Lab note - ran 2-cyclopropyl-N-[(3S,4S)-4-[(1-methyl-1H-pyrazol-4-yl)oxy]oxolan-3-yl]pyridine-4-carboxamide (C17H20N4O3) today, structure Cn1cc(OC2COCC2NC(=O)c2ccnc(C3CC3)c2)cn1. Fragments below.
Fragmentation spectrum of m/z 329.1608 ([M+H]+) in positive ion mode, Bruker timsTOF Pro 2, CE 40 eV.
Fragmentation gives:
        MZ  INTENSITY annotation
--------------------------------
   91.0553          7
  118.0662         28     C8H8N+
  119.0740         80     C8H9N+
  133.0897         15
  144.0820          5
  146.0608         28    C9H8NO+
  146.0974         74
  147.1047         43
  148.0781         69   C9H10NO+
  158.0974         24
  159.1046         38
  160.0767        100  C10H10NO+
  161.0842         94
  163.0881         43  C9H11N2O+
  175.0881          5 C10H11N2O+
  177.1166          5
  188.1080          8
  203.1187          6 C12H15N2O+
  217.0975          5 C12H13N2O2+
  329.1607          5 C17H21N4O3+
Ion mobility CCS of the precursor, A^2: 180.5
